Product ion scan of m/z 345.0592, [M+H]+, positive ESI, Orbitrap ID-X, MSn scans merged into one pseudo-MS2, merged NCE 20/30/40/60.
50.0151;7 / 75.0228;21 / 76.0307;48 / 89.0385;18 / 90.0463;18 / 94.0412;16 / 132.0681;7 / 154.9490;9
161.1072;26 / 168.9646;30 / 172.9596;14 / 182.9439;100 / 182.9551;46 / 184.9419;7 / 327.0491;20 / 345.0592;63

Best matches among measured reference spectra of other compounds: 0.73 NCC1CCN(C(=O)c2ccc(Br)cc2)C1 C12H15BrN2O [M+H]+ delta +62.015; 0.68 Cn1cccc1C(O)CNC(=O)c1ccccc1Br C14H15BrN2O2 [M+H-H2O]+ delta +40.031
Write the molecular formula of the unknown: C17H17BrN2O
Identify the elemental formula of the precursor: C17H18BrN2O+
What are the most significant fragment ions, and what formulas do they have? 327.0491 C17H16BrN2+, 182.9439 C7H4BrO+, 161.1072 C10H13N2+, 76.0307 C6H4+, 75.0228 C6H3+
Characteristic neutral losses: H2O (water) to 327.0491
Which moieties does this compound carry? amide, aniline nitrogen, benzene ring, pyrrolidine, aryl bromide
What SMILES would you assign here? Brc1ccccc1C(=O)Nc1ccccc1N1CCCC1
